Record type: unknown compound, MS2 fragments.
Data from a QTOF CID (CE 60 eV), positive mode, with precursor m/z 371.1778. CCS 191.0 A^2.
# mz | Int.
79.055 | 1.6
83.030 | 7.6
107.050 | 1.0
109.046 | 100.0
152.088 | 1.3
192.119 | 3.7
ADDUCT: [M+H]+
FORMULA: C21H23FN2O3
SMILES: C(NC(=O)C1CCCN(Cc2cccc(F)c2)C1)(C(=O)O)c1ccccc1
